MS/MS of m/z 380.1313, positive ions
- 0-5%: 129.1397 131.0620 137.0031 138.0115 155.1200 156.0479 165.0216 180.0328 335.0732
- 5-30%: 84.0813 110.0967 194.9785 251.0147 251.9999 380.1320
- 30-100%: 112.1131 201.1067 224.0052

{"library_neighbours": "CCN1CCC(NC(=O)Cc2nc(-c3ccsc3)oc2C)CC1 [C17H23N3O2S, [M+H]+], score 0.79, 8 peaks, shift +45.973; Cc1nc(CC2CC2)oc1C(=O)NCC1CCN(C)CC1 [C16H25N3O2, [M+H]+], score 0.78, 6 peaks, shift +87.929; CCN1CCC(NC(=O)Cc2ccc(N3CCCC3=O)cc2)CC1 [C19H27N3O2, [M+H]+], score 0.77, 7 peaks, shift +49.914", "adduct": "[M+H]+", "candidate_formulas": "C16H20F3NO6 (-0.7 ppm), C17H22ClN5OS (+1.8 ppm), C12H17ClF3N9 (-1.9 ppm), C12H28ClFN3O3PS (-5.6 ppm), C13H24F3NO6S (-9.5 ppm); 117 CHNOPSFCl formulas within 10 ppm", "formula": "C17H22ClN5OS", "diagnostic_ions": "84.0813 = tetrahydropyridinium (piperidine type)", "smiles": "CCN1CCC(NC(=O)CSc2nnc(-c3ccc(Cl)cc3)[nH]2)CC1", "instrument": "Bruker timsTOF Pro 2", "collision_energy": "40 eV", "ccs": "192.3"}
